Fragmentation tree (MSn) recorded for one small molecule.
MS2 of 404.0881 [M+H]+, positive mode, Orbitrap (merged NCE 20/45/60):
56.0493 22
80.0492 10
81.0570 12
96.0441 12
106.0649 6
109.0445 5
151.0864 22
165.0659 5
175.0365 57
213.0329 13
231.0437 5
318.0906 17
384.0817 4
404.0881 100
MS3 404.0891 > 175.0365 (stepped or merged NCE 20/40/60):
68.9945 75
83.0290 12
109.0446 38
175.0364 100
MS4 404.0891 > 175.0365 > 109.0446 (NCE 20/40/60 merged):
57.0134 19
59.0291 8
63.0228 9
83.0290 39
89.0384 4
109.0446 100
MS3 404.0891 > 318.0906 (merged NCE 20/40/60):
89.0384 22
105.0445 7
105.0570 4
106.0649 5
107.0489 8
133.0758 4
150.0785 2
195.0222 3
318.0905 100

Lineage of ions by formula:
C16H17F3N3O4S+ -(C8H11N3O3S)-> C8H6F3O+
C16H17F3N3O4S+ -(CHF3O)-> C15H16N3O3S+
What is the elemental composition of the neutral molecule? C16H16F3N3O4S
Identity: 1-OXO-N-{[4-(TRIFLUOROMETHOXY)PHENYL]METHYL}-1H,2H,3H,4H,5H-PYRROLO[1,2-A][1,4]DIAZEPINE-8-SULFONAMIDE
Give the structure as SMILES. O=C1NCCCn2cc(S(=O)(=O)NCc3ccc(OC(F)(F)F)cc3)cc21
